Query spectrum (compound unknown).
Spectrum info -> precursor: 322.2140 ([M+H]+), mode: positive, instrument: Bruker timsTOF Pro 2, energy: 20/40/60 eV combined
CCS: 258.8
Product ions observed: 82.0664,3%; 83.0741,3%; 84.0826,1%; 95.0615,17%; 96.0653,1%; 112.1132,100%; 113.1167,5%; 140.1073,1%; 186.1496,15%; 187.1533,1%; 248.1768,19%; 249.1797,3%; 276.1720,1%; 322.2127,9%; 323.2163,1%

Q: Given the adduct [M+H]+, what is the neutral mass? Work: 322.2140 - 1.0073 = 321.2067 Da.
10 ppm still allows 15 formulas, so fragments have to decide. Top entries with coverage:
C10H27N9OS +2.5 ppm, 94%
C17H27N3O3 +4.6 ppm, 93%
C12H25F2N7O -6.7 ppm, 95%
C10H24FN9O2 +9.4 ppm, 96%
Coverage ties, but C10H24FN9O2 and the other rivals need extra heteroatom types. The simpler C17H27N3O3 is right (+4.6 ppm; RDBE 6).
Can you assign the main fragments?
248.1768 C14H22N3O+, loss of C3H6O2 (methyl acetate or propionic acid)
186.1496 C10H20NO2+, loss of C7H8N2O
112.1132 C7H14N+, loss of C10H14N2O3
95.0615 C5H7N2+, loss of C12H21NO3
83.0741 C5H9N+, loss of C12H19N2O3
Substructures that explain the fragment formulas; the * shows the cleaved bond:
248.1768 *C1(CCC)CCCN1C(=O)CCc1cnn(C)c1
186.1496 *N1CCCC1(CCC)C(=O)OCC
112.1132 *N1CCCC1(*)CCC
95.0615 *Cc1cnn(C)c1
Formula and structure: C17H27N3O3; O(CC)C(=O)C1(CCC)CCCN1C(=O)CCc1cnn(C)c1
